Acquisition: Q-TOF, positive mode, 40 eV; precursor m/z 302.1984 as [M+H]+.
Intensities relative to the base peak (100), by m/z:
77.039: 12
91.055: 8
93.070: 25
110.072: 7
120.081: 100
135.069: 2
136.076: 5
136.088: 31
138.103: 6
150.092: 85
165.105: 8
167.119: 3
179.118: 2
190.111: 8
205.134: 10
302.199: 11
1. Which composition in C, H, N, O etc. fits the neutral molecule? C16H23N5O
2. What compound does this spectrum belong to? N-[(4-methoxy-3,5-dimethylpyridin-2-yl)methyl]-2-methyl-5H,6H,7H,8H-[1,2,4]triazolo[1,5-a]pyridin-6-amine
3. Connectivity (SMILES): COc1c(C)cnc(CNC2CCc3nc(C)nn3C2)c1C
